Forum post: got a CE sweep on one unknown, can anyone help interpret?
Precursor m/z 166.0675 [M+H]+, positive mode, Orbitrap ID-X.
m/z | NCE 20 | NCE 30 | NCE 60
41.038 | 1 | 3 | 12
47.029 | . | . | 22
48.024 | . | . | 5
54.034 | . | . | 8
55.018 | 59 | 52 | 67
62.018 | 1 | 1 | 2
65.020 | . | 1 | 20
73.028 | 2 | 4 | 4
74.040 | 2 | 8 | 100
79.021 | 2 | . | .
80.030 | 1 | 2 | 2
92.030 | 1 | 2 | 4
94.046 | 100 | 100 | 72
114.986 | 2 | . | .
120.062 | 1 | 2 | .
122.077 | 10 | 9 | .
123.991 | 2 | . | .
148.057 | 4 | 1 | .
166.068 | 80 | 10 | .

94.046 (C3H6F2N+) dominates at low energy and 74.040 (C3H5FN+) at high energy.
formula	C6H9F2NO2
smiles	O=C(O)C1CN(CC(F)F)C1
